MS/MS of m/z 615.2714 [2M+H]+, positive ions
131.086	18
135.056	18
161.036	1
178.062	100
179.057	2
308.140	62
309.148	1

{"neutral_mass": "307.1321", "formula": "C18H17N3O2", "fragments": "308.140 C18H18N3O2+, 178.062 C8H8N3O2+, 135.056 C7H7N2O+, 131.086 C10H11+", "name": "N-(2-methyl-2,3-dihydro-1H-inden-2-yl)-2-oxo-2,3-dihydro-1H-1,3-benzodiazole-5-carboxamide", "smiles": "CC1(NC(=O)c2ccc3[nH]c(=O)[nH]c3c2)Cc2ccccc2C1", "instrument": "Bruker timsTOF Pro 2", "collision_energy": "40 eV", "ccs": "223.9"}
